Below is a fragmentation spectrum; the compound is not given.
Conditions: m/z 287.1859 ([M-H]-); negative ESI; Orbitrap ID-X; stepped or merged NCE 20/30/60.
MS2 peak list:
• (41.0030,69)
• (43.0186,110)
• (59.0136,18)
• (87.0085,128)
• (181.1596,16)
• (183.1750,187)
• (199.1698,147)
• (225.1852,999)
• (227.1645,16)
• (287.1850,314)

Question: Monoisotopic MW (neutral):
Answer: 288.1937
Question: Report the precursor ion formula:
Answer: C15H27O5-
Question: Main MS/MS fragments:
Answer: 225.1852 C14H25O2-; 199.1698 C12H23O2-; 183.1750 C12H23O-; 87.0085 C3H3O3-; 43.0186 C2H3O-
Question: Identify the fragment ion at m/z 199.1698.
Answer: C12H23O2-
Question: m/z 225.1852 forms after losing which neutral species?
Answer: CH2O3
Question: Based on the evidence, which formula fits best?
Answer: C15H28O5
Question: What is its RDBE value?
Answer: 2
Question: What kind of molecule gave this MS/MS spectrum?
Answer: Fatty Acyls / Fatty acids and conjugates
Question: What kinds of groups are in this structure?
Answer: carboxylic acid; alcohol; long alkyl chain
Question: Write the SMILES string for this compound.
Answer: CCCCCCCCCCC(C(=O)O)C(O)CC(=O)O
